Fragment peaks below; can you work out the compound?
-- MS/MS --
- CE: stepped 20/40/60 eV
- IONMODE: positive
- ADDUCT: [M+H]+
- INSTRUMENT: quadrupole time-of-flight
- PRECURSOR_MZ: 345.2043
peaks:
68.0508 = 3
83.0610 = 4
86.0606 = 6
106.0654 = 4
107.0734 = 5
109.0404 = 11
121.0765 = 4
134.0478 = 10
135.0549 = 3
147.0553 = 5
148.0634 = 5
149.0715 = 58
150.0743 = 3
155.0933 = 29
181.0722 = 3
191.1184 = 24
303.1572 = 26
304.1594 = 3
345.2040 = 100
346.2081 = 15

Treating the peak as [M+H]+ leaves a neutral of 345.2043 - 1.0073 = 344.1970 Da.
Filtering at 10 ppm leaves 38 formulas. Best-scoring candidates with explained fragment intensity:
C14H25FN6O3 -0.6 ppm, 75%
C15H29N4O3P -2.0 ppm, 75%
C17H24N6O2 +2.8 ppm, 89%
C14H28N6O2S -7.0 ppm, 75%
C17H24N6O2 explains the most fragment signal, so it is taken as the formula (+2.8 ppm, 9 rings plus double bonds).
Explaining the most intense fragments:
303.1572 C14H19N6O2+, loss of propene (C3H6)
191.1184 C11H15N2O+, loss of C6H10N4O
155.0933 C6H11N4O+, loss of C11H14N2O
149.0715 C8H9N2O+, loss of C9H16N4O
109.0404 C5H5N2O+, loss of C12H20N4O
Fragment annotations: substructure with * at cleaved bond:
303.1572 *N(C)c1cccc(NC(=O)N2CC(O)C(n3ccnn3)C2)c1
191.1184 *C(=O)Nc1cccc(N(C)C(C)C)c1
155.0933 *N1CC(O)C(n2ccnn2)C1
149.0715 *C(=O)Nc1cccc(N(*)C)c1
Everything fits c1ccc(N(C)C(C)C)cc1NC(=O)N1CC(O)C(n2ccnn2)C1, a C17H24N6O2 molecule.
